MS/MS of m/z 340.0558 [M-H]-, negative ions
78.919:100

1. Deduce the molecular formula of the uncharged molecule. C15H20BrNO3
2. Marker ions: 78.919 = bromide
3. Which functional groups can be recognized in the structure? carboxylic acid, alcohol, tertiary amine, benzene ring, pyrrolidine, aryl bromide
4. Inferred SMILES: CC(C)(O)CN1CC(C(=O)O)C(c2ccc(Br)cc2)C1
5. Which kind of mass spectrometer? Bruker timsTOF Pro 2
6. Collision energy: 60 eV
7. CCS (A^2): 175.3
